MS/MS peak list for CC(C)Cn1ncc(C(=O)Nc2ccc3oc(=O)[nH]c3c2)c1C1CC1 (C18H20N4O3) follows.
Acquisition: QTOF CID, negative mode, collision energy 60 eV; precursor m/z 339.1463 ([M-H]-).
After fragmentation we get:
91.0304 69
107.0615 61
119.0255 34
121.0399 190
134.0238 69
147.0192 41
148.0275 999
149.0348 443
159.0201 46
175.0150 497
175.0505 32
281.0715 34
CCS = 179.7
